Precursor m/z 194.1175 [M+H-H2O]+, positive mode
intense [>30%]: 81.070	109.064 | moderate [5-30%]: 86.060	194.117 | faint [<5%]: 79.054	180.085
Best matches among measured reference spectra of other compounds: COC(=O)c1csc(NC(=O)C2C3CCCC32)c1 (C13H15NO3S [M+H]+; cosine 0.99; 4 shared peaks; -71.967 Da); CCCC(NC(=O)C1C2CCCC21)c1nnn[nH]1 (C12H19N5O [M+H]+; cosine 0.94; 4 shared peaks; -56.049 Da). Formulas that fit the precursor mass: C11H17NO3 (-0.3 ppm), C9H19F2NS (+0.8 ppm), C6H18ClN5O (+3.8 ppm), C5H18N5O2P (+4.6 ppm). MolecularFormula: C11H17NO3. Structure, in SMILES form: O=C(O)C1CCCCC1N1CCCC1=O. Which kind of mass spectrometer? Orbitrap ID-X. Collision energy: 30% (normalized).
